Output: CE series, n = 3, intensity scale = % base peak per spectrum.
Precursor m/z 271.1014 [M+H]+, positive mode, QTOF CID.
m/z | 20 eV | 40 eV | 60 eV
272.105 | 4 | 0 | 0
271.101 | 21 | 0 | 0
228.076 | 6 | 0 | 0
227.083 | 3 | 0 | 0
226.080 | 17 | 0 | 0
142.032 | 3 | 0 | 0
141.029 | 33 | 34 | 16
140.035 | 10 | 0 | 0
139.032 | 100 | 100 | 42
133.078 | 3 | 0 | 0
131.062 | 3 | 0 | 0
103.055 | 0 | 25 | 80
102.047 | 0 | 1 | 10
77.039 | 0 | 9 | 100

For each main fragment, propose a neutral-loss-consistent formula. 226.080 C12H14ClFN+; 103.055 C5H8FO+; 102.047 C5H7FO+; 77.039 C6H5+
Top-ranked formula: C13H16ClFN2O
Give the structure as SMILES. Cc1ccc(CN2CC(F)CC2C(N)=O)cc1Cl
So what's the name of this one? (2S,4R)-1-[(3-chloro-4-methylphenyl)methyl]-4-fluoropyrrolidine-2-carboxamide
